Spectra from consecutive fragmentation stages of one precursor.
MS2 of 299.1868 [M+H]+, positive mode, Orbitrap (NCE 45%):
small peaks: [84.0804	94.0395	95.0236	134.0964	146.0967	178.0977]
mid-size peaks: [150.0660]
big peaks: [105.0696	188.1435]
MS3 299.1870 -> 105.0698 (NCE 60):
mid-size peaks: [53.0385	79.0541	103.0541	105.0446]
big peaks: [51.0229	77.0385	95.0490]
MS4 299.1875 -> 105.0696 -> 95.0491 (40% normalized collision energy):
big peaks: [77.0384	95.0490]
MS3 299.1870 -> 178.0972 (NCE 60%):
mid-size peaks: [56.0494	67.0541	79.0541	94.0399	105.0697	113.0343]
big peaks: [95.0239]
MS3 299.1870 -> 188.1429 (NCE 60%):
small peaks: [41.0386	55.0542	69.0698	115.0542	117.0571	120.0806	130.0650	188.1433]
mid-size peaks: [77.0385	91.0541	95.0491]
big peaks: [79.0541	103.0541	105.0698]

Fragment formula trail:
C17H23N4O+ -(C9H14N4O)-> C8H9+
C17H23N4O+ -(C8H11N)-> C9H12N3O+
C17H23N4O+ -(C4H5N3O)-> C13H18N+
{"formula": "C17H22N4O", "smiles": "O=C(NC1CCN(CCc2ccccc2)CC1)c1ccn[nH]1"}
